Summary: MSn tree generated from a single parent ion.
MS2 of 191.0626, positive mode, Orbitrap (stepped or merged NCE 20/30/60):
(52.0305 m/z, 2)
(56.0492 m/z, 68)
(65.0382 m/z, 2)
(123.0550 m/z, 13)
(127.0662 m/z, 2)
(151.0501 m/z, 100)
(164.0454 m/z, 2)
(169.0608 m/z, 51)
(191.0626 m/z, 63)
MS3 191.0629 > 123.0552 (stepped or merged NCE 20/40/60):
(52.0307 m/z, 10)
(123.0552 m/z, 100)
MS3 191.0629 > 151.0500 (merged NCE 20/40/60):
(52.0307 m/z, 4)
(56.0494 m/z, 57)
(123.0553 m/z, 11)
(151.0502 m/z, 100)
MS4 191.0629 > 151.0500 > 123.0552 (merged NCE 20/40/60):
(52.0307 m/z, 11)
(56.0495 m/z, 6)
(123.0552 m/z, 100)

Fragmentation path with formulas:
C7H9F2N2O2+ -(CH2F2O)-> C6H7N2O+
C7H9F2N2O2+ -(F2H2)-> C7H7N2O2+ -(CO)-> C6H7N2O+
{"adduct": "[M+H]+", "formula": "C7H8F2N2O2", "smiles": "Cc1c(C(=O)O)c(C(F)F)nn1C"}
